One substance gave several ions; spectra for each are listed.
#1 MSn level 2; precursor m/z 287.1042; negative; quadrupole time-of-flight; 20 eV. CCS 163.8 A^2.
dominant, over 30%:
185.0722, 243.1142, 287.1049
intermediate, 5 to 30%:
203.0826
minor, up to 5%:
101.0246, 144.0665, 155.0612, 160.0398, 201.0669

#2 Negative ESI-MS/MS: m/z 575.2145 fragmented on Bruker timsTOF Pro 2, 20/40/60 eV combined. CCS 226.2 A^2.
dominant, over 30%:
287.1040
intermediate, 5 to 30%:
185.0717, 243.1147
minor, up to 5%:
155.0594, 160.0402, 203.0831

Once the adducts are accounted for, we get 288.1115 from 287.1042 as [M-H]-, 288.1109 from 575.2145 as [2M-H]-.
Question: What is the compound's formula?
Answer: C15H16N2O4
Question: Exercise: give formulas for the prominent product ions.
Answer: from the [2M-H]- precursor, 287.1040 C15H15N2O4-, 243.1147 C14H15N2O2-, 185.0717 C11H9N2O-
Question: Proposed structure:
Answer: C1CN(C(=O)c2cccc3[nH]ccc23)C(CC(=O)O)CO1
